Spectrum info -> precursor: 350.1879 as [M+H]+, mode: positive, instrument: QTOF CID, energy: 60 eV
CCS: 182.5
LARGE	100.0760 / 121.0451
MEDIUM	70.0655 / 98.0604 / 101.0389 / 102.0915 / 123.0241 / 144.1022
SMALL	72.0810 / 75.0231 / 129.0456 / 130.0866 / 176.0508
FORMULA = C18H24FN3O3
GROUPS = alcohol, tertiary amine, benzene ring, morpholine, aryl fluoride
SMILES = C(c1ncc(-c2ccccc2F)o1)N(C)CC(O)CN1CCOCC1
